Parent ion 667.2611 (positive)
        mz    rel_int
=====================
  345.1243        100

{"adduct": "[2M+Na]+", "formula": "C16H22N2O3S", "fragments": "345.1243 C16H22N2NaO3S+", "instrument": "Bruker timsTOF Pro 2", "collision_energy": "40 eV", "ccs": "233.6"}
